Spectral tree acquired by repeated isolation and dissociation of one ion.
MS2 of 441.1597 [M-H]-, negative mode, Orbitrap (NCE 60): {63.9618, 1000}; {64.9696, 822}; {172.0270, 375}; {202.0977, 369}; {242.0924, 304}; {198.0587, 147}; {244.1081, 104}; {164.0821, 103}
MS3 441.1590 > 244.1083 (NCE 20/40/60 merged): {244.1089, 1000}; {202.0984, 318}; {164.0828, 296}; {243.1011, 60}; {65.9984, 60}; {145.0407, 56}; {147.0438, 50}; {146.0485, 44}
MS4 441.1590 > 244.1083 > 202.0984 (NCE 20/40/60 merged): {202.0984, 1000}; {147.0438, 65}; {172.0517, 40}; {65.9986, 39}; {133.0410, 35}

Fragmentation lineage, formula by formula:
C22H25N4O4S- -(C9H11NO2S)-> C13H14N3O2- -(C2H2O)-> C11H12N3O-
Neutral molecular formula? C22H26N4O4S
Report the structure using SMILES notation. c1(C)oc(-c2[nH]ncc2C(=O)N2CCCC2)cc1S(=O)(=O)NCCCc1ccccc1
Name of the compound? 2-METHYL-N-(3-PHENYLPROPYL)-5-[4-(PYRROLIDINE-1-CARBONYL)-1H-PYRAZOL-5-YL]FURAN-3-SULFONAMIDE
